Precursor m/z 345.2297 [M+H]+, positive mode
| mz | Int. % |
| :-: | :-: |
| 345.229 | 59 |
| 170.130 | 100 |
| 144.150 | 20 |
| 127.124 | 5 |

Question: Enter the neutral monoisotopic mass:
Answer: 344.2212
Question: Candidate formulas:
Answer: C16H29FN4O3 (+0.2 ppm), C12H28N10S (+1.5 ppm), C19H28N4O2 (+3.5 ppm), C9H26F2N10O2 (+4.6 ppm); 21 CHNOPSFCl formulas within 10 ppm
Question: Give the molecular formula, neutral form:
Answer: C19H28N4O2
Question: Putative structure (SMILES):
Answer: C#CCOc1ccc(CCNC(=O)NCC2CN(C)CCN2C)cc1
Question: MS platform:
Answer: Bruker timsTOF Pro 2
Question: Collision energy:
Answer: 20 eV
